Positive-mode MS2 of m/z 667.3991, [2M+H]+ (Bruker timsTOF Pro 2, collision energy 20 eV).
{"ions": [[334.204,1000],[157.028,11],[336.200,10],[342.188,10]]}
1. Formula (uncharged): C17H24FN5O
2. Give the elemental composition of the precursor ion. C34H49F2N10O2+
